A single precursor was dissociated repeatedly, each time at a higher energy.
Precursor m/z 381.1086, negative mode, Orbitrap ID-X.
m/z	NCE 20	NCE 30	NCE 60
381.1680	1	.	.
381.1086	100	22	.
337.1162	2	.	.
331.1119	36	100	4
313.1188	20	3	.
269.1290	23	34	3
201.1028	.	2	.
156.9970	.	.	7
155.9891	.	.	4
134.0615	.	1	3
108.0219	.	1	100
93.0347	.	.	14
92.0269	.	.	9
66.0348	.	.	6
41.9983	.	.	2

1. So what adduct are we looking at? [M-H]-
2. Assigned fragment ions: 331.1119 C17H19N2O3S-, 93.0347 C6H5O-
3. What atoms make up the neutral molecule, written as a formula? C18H20F2N2O3S
4. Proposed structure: CCCN1Cc2cccc(NS(=O)(=O)c3ccccc3OC(F)F)c2C1
